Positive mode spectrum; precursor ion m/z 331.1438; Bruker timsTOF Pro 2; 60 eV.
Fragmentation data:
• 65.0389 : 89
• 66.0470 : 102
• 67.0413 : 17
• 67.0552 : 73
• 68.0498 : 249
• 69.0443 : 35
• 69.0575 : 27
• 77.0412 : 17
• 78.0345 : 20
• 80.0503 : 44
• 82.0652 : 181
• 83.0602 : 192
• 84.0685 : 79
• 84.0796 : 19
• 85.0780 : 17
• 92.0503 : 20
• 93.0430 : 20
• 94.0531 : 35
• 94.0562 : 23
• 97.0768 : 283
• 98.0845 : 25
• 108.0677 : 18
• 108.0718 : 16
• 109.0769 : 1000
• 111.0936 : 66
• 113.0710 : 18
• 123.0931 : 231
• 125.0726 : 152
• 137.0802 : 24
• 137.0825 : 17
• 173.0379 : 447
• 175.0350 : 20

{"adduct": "[M+H]+", "neutral_mass": "330.1362", "formula": "C13H22N4O4S", "rdbe": "5", "smiles": "COCC(=O)N1CCN(S(=O)(=O)c2c(C)nn(C)c2C)CC1"}
